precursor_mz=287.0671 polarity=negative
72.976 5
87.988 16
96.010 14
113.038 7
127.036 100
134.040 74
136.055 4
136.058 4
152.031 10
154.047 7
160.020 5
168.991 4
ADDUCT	[M-H]-
NEUTRAL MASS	288.0744
FORMULA	C12H14F2N2O2S
RDBE	6
GROUPS	amide; thioether; benzene ring; aryl fluoride
SMILES	NC(=O)CSCC(=O)NCCc1cccc(F)c1F
INSTRUMENT	Bruker timsTOF Pro 2
COLLISION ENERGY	40 eV
CCS	161.9
